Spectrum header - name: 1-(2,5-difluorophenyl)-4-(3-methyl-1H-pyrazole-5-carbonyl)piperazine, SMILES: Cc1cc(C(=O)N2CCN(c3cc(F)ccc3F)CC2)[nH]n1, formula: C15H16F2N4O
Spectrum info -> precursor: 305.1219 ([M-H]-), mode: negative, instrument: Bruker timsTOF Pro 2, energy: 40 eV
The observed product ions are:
Strong, > 30 %: 128.0320 [C6H4F2N-], 216.0577
Medium, 5–30 %: 81.0449 [C4H5N2-], 88.0195 [C6H2N-], 150.0652 [C7H8N3O-]
Weak, ≤ 5 %: 107.0587, 108.0250 [C6H3FN-], 108.0284, 120.0236 [C7H3FN-], 134.0731, 159.0348, 189.0432, 189.0486, 201.0346
CCS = 175.1
